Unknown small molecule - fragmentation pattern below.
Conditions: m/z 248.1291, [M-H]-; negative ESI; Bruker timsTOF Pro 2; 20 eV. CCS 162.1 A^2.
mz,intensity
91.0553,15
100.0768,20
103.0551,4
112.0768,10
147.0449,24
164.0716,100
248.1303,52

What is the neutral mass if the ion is [M-H]-? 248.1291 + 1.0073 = 249.1364 Da.
How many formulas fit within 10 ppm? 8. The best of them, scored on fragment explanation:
C14H19NO3 -0.5 ppm, 100%
C9H20ClN5O +3.0 ppm, 89%
C7H19N7OS -3.2 ppm, 98%
C8H20N5O2P +3.7 ppm, 98%
C7H16FN7O2 +5.7 ppm, 100%
Equal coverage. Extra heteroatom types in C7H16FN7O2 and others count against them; C14H19NO3 stands (-0.5 ppm, RDBE 6).
Sub-formulas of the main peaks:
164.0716 C9H10NO2-, loss of C5H8O
147.0449 C9H7O2-, loss of C5H11NO
112.0768 C6H10NO-, loss of C8H8O2
100.0768 C5H10NO-, loss of C9H8O2
91.0553 C7H7-, loss of C7H11NO3
Annotation: CCCCC(=O)NC(Cc1ccccc1)C(=O)O, C14H19NO3
